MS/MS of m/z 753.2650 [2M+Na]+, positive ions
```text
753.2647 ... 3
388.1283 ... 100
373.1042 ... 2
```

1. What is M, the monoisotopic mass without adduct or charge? 365.1376
2. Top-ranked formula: C20H19N3O4
3. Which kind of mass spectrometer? Bruker timsTOF Pro 2
4. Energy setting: 20/40/60 eV combined
5. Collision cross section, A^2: 266.7
